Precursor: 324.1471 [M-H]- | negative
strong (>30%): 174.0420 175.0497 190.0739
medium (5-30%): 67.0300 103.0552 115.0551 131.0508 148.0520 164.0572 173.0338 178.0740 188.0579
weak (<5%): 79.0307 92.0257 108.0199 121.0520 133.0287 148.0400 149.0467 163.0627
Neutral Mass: 325.1539
Formula: C17H19N5O2
Smiles: Cn1ncc2c(=O)[nH]c(N3CCOCC3Cc3ccccc3)nc21
Name: 6-[(3S)-3-benzylmorpholin-4-yl]-1-methyl-1H,4H,5H-pyrazolo[3,4-d]pyrimidin-4-one
Instrument: Bruker timsTOF Pro 2
Collision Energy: 60 eV
Ccs: 181.1
